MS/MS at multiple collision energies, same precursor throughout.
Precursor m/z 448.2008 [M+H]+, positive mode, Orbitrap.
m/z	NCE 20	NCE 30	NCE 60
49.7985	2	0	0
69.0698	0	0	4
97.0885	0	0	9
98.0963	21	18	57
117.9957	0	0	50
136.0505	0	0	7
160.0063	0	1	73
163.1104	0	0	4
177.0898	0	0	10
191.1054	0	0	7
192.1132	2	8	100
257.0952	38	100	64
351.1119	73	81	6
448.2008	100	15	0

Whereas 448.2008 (C21H30N5O4S+) is the most intense fragment under gentle conditions, 192.1132 (C10H14N3O+) prevails under harsh ones.
{"fragments": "257.0952 C11H17N2O3S+; 192.1132 C10H14N3O+; 160.0063 C5H6NO3S+; 117.9957 C3H4NO2S+; 98.0963 C6H12N+", "formula": "C21H29N5O4S", "smiles": "Cc1noc(C)c1S(=O)(=O)N1CCC(COc2ccc3nc(C(C)(C)C)cn3n2)CC1"}
